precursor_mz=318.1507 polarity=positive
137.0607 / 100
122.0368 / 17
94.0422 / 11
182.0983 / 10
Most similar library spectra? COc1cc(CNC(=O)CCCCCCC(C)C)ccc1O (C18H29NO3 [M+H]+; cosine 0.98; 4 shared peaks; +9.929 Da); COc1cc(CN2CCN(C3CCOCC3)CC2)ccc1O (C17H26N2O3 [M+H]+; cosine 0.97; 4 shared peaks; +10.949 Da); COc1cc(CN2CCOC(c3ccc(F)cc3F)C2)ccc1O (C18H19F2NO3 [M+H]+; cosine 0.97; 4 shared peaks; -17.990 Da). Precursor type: [M+H]+. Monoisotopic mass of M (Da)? 317.1427. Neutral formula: C18H20FNO3. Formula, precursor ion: C18H21FNO3+. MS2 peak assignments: 182.0983 C10H13FNO+, 122.0368 C7H6O2+. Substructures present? phenol; methoxy; tertiary amine; benzene ring; morpholine; aryl fluoride. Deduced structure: COc1cc(CN2CCOC(c3cccc(F)c3)C2)ccc1O. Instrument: Bruker timsTOF Pro 2. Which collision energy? stepped 20/40/60 eV. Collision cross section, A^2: 179.2.
